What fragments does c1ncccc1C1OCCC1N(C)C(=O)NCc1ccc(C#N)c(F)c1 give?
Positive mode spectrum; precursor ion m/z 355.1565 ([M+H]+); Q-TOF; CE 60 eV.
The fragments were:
MEDIUM (5-30%): 145.0766; 134.0406; 121.0656; 120.0813; 117.0582; 103.0551; 94.0662; 91.0551; 79.0423
STRONG (above 30% of base peak): 148.0764; 131.0530; 130.0657; 118.0659; 110.0608; 92.0503; 80.0502
CCS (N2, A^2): 175.7
